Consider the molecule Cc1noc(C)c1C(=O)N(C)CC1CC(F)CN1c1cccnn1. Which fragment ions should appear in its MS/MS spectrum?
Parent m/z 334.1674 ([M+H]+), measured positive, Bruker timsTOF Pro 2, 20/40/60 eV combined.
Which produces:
- 30-100%: 334.168 [C16H21FN5O2+] / 124.040 [C6H6NO2+]
- 5-30%: 160.087 [C9H10N3+] / 180.094 [C9H11FN3+] / 314.162 [C16H20N5O2+] / 82.029 / 219.113 [C12H15N2O2+]
- 0-5%: 96.081 [C6H10N+] / 132.058 / 80.050 / 108.056 [C5H6N3+]
